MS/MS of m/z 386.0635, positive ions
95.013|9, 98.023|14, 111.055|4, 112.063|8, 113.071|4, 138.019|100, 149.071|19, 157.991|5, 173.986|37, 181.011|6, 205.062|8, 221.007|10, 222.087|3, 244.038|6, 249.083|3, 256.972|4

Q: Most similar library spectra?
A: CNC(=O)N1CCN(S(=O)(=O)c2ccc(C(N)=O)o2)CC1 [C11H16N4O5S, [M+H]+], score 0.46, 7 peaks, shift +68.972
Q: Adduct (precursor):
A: [M+H]+
Q: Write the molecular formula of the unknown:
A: C12H14F3N3O6S
Q: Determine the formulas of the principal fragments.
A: 112.063 C5H8N2O+; 98.023 C4H4NO2+; 95.013 C5H3O2+
Q: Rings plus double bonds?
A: 6
Q: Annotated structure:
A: NC(=O)c1ccc(S(=O)(=O)N2CCN(C(=O)OCC(F)(F)F)CC2)o1
Q: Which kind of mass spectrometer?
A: Bruker timsTOF Pro 2
Q: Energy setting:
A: 40 eV
Q: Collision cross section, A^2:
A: 170.1
